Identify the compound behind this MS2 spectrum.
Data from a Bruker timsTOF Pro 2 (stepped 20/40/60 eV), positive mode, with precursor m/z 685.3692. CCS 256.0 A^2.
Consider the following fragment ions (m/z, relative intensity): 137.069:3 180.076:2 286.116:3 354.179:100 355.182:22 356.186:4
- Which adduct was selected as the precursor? [2M+Na]+
- Neutral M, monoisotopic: 331.1896
- Identify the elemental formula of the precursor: C36H50N6NaO6+
- Peak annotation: 354.179 C18H25N3NaO3+, 286.116 C13H17N3NaO3+
- Label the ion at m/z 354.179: C18H25N3NaO3+
- Empirical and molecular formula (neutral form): C18H25N3O3
- In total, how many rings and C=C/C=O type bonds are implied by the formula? 8
- SMILES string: NC(=O)C1CCN(C(=O)NCc2ccccc2OC2CCCC2)C1
